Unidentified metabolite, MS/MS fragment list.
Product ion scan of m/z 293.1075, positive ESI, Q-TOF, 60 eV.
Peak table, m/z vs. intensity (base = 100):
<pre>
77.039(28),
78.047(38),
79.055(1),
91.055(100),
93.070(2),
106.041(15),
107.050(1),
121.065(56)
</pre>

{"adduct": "[M+H]+", "precursor_ion": "C13H17N4O2S+", "diagnostic_ions": "91.055 = benzyl/tropylium, 77.039 = phenyl", "formula": "C13H16N4O2S", "smiles": "COc1cccc(CSc2nnc(C)n2CC(N)=O)c1", "name": "2-(3-{[(3-methoxyphenyl)methyl]sulfanyl}-5-methyl-4H-1,2,4-triazol-4-yl)acetamide"}
